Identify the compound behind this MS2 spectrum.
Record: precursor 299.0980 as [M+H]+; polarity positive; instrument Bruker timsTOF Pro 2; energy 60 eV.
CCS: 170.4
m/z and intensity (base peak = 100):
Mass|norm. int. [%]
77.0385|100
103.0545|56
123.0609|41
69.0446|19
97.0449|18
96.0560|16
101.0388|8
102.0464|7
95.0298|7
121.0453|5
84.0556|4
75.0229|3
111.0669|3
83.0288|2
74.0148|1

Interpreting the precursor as [M+H]+ gives M = 299.0980 - 1.0073, i.e. 298.0907 Da.
Accurate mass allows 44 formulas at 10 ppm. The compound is C12H15FN4O2S (+2.5 ppm, 7 rings plus double bonds).
MS2 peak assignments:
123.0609 C8H8F+, loss of C4H8N4O2S
121.0453 C8H6F+, loss of C4H10N4O2S
103.0545 C8H7+, loss of C4H9FN4O2S
101.0388 C8H5+, loss of C4H11FN4O2S
96.0560 C4H6N3+, loss of C8H10FNO2S
84.0556 C3H6N3+, loss of C9H10FNO2S
77.0385 C6H5+, loss of C6H11FN4O2S; phenyl
These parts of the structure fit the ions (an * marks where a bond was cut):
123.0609 *c1cc(C)c(F)c(C)c1
121.0453 *c1cc(C)c(F)c(C)c1
103.0545 *c1cc(C)c(*)c(C)c1
101.0388 *c1cc(C)c(*)c(C)c1
In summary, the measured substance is Cc1cc(S(=O)(=O)NCc2ncn(C)n2)cc(C)c1F, of composition C12H15FN4O2S.
